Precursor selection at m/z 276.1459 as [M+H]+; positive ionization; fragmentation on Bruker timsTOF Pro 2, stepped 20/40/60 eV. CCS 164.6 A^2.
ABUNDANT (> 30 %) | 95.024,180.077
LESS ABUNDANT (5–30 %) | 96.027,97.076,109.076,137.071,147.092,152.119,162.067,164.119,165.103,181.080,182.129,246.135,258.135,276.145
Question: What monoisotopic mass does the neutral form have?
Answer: 275.1382
Question: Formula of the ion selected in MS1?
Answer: C13H18N5O2+
Question: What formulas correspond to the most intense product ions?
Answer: 180.077 C8H10N3O2+; 162.067 C8H8N3O+; 95.024 C4H3N2O+
Question: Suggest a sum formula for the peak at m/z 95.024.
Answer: C4H3N2O+
Question: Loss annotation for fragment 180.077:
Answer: C5H8N2
Question: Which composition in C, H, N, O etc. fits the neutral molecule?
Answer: C13H17N5O2
Question: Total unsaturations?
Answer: 8
Question: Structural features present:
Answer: amide, pyrazole
Question: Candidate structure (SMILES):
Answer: Cc1nn(C)cc1C1OCCC1NC(=O)c1cc[nH]n1
